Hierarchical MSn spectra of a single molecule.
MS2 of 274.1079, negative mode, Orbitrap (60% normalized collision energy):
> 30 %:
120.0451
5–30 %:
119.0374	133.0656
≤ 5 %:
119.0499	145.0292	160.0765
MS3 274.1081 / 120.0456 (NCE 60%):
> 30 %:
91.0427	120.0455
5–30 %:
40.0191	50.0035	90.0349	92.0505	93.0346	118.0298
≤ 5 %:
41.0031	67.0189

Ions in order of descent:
C15H16NO4-, minus C8H10O3 gives C7H6NO-
Adduct	[M-H]-
Formula	C15H17NO4
Class	Benzoyl derivatives
Smiles	CC(O)C=CC1OC(=O)CC1Nc1ccc(C=O)cc1
Name	Obscurolide A2
